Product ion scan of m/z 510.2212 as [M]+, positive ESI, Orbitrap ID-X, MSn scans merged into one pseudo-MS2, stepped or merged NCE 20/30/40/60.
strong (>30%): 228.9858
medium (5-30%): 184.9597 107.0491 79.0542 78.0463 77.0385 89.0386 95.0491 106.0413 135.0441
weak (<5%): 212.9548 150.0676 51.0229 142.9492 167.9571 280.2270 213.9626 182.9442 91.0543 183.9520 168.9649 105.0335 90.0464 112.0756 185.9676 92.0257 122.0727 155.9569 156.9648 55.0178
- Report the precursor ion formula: C26H41BrNO4+
- Major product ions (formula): 228.9858 C9H10BrO2+, 184.9597 C7H6BrO+, 107.0491 C7H7O+, 95.0491 C6H7O+, 89.0386 C7H5+, 79.0542 C6H7+, 78.0463 C6H6+, 77.0385 C6H5+
- State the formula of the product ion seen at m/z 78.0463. C6H6+
- Name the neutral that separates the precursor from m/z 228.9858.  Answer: C17H31NO2
- Characteristic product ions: 107.0491 = hydroxybenzyl; 77.0385 = phenyl
- Which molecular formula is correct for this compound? C26H41BrNO4+
- Is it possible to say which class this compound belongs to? Prenol lipids / Monoterpenoids
- Contained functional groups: methoxy, quaternary ammonium, benzene ring, morpholine, aryl bromide
- What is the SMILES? COc1cc(Br)c(C[N+]2(CCOCCC3CCC4CC3C4(C)C)CCOCC2)cc1OC
- Give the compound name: Pinaverium
